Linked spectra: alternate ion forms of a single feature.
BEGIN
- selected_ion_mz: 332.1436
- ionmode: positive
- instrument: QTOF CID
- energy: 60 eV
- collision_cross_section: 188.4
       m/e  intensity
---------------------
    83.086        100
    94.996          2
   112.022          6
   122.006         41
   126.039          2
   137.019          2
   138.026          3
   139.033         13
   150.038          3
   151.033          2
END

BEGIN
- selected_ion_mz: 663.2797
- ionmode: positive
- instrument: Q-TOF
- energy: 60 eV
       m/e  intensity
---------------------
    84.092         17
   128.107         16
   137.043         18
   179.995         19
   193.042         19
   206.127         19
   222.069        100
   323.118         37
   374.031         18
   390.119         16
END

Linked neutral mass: 331.1363 from 332.1436 as [M+H]+, 331.1362 from 663.2797 as [2M+H]+
FORMULA	C17H21N3O2S
FRAGMENTS	from the [M+H]+ precursor, 139.033 C6H7N2S+, 83.086 C6H11+
SMILES	C1C(c2nc(-c3cscc3C)no2)CN1C(=O)C1CCCCC1
